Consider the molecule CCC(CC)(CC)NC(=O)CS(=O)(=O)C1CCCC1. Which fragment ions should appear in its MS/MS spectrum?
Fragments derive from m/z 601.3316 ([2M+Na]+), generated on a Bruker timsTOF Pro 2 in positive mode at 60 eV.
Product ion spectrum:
312.1610 = 100, 138.1254 = 32, 214.0518 = 25, 180.1362 = 11, 82.0269 = 3
